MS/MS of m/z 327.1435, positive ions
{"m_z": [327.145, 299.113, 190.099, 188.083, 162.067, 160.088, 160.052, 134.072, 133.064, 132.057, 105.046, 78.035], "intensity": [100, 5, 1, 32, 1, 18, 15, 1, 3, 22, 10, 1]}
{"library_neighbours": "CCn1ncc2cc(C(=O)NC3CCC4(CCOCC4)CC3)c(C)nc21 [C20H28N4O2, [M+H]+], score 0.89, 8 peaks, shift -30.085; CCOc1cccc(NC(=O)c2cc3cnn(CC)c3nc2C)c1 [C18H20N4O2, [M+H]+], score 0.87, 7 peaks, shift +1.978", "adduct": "[M+H]+", "neutral_mass": "326.1354", "formula": "C15H17F3N4O", "precursor_ion": "C15H18F3N4O+", "neutral_losses": "C2H4 (ethylene) to 299.113", "smiles": "CCn1ncc2cc(C(=O)NCC3(C(F)(F)F)CC3)c(C)nc21", "instrument": "Bruker timsTOF Pro 2", "collision_energy": "stepped 20/40/60 eV", "ccs": "176.8"}
